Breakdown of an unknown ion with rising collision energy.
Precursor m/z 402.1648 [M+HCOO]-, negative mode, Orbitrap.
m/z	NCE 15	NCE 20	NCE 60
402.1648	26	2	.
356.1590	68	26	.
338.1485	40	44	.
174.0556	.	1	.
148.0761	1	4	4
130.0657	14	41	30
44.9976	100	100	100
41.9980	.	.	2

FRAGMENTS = 356.1590 C17H21F3N3O2-, 338.1485 C17H19F3N3O-, 130.0657 C9H8N-
FORMULA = C17H22F3N3O2
SMILES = O=C(NCC1CCN(CC(F)(F)F)C1)NC1c2ccccc2CC1O
